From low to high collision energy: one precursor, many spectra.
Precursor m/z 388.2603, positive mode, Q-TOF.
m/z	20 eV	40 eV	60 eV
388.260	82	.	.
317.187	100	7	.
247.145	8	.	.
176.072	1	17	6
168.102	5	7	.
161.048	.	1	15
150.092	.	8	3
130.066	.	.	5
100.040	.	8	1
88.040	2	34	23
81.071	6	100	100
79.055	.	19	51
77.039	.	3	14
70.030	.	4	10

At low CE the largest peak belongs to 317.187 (C18H25N2O3+); by high CE, 81.071 (C6H9+) is largest.
Q: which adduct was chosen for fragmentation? [M+H]+
Interpreted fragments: 317.187 C18H25N2O3+, 176.072 C10H10NO2+, 88.040 C3H6NO2+, 81.071 C6H9+, 79.055 C6H7+, 77.039 C6H5+, 70.030 C3H4NO+
Which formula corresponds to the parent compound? C22H33N3O3
Top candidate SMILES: COc1ccccc1C(CNC(=O)N1CCOCC1C1CCC1)N1CCCC1
Which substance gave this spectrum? 3-cyclobutyl-N-[2-(2-methoxyphenyl)-2-(pyrrolidin-1-yl)ethyl]morpholine-4-carboxamide
